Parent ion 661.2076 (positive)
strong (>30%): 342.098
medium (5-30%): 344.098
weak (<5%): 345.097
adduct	[2M+Na]+
formula	C16H18ClN3O2
fragments	342.098 C16H18ClN3NaO2+
rdbe	9
instrument	Bruker timsTOF Pro 2
collision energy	20/40/60 eV combined
ccs	260.4
